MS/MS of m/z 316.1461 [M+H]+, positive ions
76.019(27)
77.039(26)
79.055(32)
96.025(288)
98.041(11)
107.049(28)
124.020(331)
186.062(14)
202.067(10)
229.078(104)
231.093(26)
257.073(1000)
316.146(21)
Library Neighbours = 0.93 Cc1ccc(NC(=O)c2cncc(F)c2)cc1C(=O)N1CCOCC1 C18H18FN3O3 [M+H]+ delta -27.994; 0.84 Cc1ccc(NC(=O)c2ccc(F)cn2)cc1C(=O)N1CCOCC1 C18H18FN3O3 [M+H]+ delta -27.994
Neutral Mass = 315.1383
Candidate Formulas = C8H20F2N7O2P (+1.3 ppm), C17H18FN3O2 (+1.6 ppm), C10H26N3O4PS (+2.1 ppm), C9H23ClFN7S (-6.3 ppm); 34 CHNOPSFCl formulas within 10 ppm
Formula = C17H18FN3O2
Fragments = 257.073 C14H10FN2O2+, 229.078 C13H10FN2O+, 124.020 C6H3FNO+, 96.025 C5H3FN+
Diagnostic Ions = 77.039 = phenyl
Groups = amide; benzene ring; pyridine; aryl fluoride
Smiles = Cc1ccc(NC(=O)c2cncc(F)c2)cc1C(=O)NC(C)C
Instrument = Bruker timsTOF Pro 2
Collision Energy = stepped 20/40/60 eV
Ccs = 180.7
